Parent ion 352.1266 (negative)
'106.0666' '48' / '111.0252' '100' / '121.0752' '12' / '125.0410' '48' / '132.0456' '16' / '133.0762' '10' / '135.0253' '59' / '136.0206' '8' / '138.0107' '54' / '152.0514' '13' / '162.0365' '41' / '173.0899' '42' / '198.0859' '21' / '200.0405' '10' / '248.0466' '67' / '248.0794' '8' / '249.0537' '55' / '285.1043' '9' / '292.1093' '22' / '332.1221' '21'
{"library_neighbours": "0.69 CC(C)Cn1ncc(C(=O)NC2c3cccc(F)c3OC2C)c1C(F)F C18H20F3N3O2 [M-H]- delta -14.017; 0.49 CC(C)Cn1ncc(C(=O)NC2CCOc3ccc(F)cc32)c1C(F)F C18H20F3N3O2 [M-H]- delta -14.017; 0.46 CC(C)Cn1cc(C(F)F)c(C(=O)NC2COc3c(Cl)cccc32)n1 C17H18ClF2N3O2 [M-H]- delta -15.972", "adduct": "[M-H]-", "formula": "C17H18F3N3O2", "precursor_ion": "C17H17F3N3O2-", "fragments": "292.1093 C17H14N3O2-, 173.0899 C8H11F2N2-, 162.0365 C9H5FNO-, 138.0107 C5HFN3O-, 135.0253 C8H4FO-, 125.0410 C7H6FO-, 111.0252 C6H4FO-, 106.0666 C7H8N-", "groups": "amide; benzene ring; pyrazole; aryl fluoride", "smiles": "CC(C)Cn1ncc(C(=O)NC2COc3cccc(F)c32)c1C(F)F", "name": "5-(difluoromethyl)-N-(4-fluoro-2,3-dihydro-1-benzofuran-3-yl)-1-(2-methylpropyl)-1H-pyrazole-4-carboxamide", "instrument": "Bruker timsTOF Pro 2", "collision_energy": "40 eV", "ccs": "182.4"}
